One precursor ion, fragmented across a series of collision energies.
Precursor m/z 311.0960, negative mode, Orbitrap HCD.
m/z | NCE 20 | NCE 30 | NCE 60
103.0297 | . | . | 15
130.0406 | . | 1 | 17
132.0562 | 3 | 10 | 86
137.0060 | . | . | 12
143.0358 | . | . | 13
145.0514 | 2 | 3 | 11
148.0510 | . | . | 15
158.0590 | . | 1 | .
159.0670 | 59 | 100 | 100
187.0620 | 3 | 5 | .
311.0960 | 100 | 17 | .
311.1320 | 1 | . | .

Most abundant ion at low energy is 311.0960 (C16H15N4OS-); at high energy it is 159.0670 (C8H7N4-).
Precursor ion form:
[M-H]-
Which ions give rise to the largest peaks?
159.0670 C8H7N4-, 145.0514 C7H5N4-, 143.0358 C7H3N4-, 137.0060 C7H5OS-, 132.0562 C7H6N3-, 130.0406 C7H4N3-
Neutral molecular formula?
C16H16N4OS
Connectivity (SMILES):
CSc1ccc(C(O)CNc2ncnc3ncccc23)cc1
